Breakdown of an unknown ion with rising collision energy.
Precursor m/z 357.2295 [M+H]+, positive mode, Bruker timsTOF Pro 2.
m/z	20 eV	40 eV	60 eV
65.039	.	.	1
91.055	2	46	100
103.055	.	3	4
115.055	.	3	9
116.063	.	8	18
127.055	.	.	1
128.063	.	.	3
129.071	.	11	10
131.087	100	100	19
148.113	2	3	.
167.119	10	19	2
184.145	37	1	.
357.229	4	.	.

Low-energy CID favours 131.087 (C10H11+), whereas high-energy CID favours 91.055 (C7H7+).
For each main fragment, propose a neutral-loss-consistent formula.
184.145 C9H18N3O+; 167.119 C9H15N2O+; 131.087 C10H11+; 129.071 C10H9+; 116.063 C9H8+; 91.055 C7H7+
Formula:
C20H28N4O2
Proper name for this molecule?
3-[2-(5-tert-butyl-1,2,4-oxadiazol-3-yl)propan-2-yl]-1-[cyclopropyl(phenyl)methyl]urea
Structure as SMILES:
c1(C(C)(C)C)nc(C(C)(C)NC(=O)NC(c2ccccc2)C2CC2)no1
